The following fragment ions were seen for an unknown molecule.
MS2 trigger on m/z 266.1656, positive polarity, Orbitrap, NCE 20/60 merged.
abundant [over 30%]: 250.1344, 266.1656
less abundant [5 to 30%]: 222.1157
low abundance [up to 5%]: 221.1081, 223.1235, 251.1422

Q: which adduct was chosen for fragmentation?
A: [M+H]+
Q: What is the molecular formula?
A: C17H19N3
Q: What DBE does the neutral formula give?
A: 10
Q: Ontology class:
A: Quinolines and derivatives / Benzoquinolines
Q: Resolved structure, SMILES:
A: CN(C)c1ccc2cc3ccc(N(C)C)cc3nc2c1
Q: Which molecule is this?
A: Acridine orange
